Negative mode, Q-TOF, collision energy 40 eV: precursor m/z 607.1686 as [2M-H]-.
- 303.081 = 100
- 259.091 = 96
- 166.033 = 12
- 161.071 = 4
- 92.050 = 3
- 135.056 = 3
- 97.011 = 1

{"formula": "C15H16N2O3S", "smiles": "Cc1ncc(C(=O)O)cc1C(=O)NC(C)Cc1ccsc1"}
